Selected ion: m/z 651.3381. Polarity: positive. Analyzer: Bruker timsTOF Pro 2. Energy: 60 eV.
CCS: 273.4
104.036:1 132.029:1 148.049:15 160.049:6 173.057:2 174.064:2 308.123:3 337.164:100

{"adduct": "[2M+Na]+", "neutral_mass": "314.1743", "formula": "C17H22N4O2", "fragments": "337.164 C17H22N4NaO2+; 160.049 C6H7N3NaO+; 148.049 C5H7N3NaO+", "name": "1-(2-ethoxyphenyl)-4-(1-methyl-1H-imidazole-4-carbonyl)piperazine", "smiles": "CCOc1ccccc1N1CCN(C(=O)c2cn(C)cn2)CC1"}
